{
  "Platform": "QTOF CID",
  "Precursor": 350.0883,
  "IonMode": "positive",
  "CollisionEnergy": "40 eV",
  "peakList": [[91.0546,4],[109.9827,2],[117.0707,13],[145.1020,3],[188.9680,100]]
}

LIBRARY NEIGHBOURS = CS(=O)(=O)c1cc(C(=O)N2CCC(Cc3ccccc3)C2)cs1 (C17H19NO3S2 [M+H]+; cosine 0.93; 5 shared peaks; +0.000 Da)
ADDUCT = [M+H]+
FORMULA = C17H19NO3S2
PRECURSOR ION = C17H20NO3S2+
SMILES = C(CNC(=O)c1csc(S(C)(=O)=O)c1)C1CCc2ccccc21
NAME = N-[2-(2,3-dihydro-1H-inden-1-yl)ethyl]-5-methanesulfonylthiophene-3-carboxamide
